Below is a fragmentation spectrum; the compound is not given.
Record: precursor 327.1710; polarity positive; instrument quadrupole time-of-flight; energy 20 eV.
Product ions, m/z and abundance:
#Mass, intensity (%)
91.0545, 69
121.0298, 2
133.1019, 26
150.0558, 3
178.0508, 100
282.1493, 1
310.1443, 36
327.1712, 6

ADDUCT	[M+H]+
FORMULA	C19H22N2O3
SMILES	CC(CCc1ccccc1)NC(=O)COc1ccccc1C(N)=O
